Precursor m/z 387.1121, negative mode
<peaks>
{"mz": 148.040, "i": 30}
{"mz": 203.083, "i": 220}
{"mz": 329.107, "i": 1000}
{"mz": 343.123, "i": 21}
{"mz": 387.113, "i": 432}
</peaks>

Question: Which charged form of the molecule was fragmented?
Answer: [M-H]-
Question: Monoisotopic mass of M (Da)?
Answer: 388.1190
Question: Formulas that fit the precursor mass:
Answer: C12H21N8O3PS (-0.3 ppm), C20H21ClN2O4 (+1.0 ppm), C15H27ClFO6P (-6.2 ppm), C12H22F2N4O6S (-8.9 ppm); 154 CHNOPSFCl formulas within 10 ppm
Question: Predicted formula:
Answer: C20H21ClN2O4
Question: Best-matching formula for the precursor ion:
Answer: C20H20ClN2O4-
Question: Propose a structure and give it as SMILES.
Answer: OC(=O)COc1cccc(C(=O)N2CCN(Cc3cccc(Cl)c3)CC2)c1
Question: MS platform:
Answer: Bruker timsTOF Pro 2
Question: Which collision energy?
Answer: 20/40/60 eV combined
Question: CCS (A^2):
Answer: 192.2
